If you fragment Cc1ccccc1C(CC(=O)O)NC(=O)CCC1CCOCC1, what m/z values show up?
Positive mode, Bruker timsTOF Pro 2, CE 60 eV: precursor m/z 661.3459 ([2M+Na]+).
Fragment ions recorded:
strong (>30%): 342.1675 [C18H25NNaO4+]
medium (5-30%): 180.0995 [C8H15NNaO2+]
Collision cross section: 255.8
